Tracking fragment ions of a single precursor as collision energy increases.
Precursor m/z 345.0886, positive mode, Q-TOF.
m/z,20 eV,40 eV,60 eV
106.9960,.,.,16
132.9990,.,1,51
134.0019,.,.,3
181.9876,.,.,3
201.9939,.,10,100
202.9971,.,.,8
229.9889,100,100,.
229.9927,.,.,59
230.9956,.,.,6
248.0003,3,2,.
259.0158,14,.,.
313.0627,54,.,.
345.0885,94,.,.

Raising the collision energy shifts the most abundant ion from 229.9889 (C9H3F3NOS+) to 201.9939 (C8H3F3NS+).
Which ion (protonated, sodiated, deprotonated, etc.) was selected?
[M+H]+
Fragment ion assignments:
313.0627 C14H12F3N2OS+; 259.0158 C10H6F3N2OS+; 229.9889 C9H3F3NOS+; 201.9939 C8H3F3NS+
Candidate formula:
C15H15F3N2O2S
Proposed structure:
COC1CCCN(C(=O)c2cccc3sc(C(F)(F)F)nc23)C1
